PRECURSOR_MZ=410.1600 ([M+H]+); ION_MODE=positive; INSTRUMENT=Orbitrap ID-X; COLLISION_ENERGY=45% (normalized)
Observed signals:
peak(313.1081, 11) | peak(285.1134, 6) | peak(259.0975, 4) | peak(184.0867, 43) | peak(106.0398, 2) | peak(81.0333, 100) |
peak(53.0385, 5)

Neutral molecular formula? C24H19N5O2
For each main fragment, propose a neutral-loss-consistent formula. 313.1081 C19H13N4O+, 285.1134 C18H13N4+, 81.0333 C5H5O+, 53.0385 C4H5+
Structural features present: amide, aniline nitrogen, benzene ring, furan, imidazole
Compound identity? N-[(FURAN-2-YL)METHYL]-3-({2-PHENYLIMIDAZO[1,2-A]PYRAZIN-3-YL}AMINO)BENZAMIDE
Proposed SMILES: O=C(NCc1ccco1)c1cccc(Nc2c(-c3ccccc3)nc3cnccn23)c1
